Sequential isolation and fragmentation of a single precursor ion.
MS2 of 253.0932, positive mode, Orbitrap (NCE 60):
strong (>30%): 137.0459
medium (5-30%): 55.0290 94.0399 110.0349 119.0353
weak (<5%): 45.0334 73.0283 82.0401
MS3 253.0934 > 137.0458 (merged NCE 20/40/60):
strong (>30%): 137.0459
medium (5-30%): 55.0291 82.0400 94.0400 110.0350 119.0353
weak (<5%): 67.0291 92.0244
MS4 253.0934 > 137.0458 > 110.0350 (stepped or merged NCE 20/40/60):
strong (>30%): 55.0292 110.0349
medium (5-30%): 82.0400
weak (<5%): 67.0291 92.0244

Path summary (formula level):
C10H13N4O4+ -(C5H8O3)-> C5H5N4O+ -(CHN)-> C4H4N3O+
Q: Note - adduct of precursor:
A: [M+H]+
Q: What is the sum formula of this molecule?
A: C10H12N4O4
Q: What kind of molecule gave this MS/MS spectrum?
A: Nucleosides, nucleotides, and analogues > Purine nucleosides > Purine 2-deoxyribonucleosides
Q: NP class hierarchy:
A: Carbohydrates; Nucleosides
Q: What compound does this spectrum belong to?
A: 2'-Deoxyinosine
Q: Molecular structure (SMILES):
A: c1nc2c(=O)nc[nH]c2n1C1CC(O)C(CO)O1
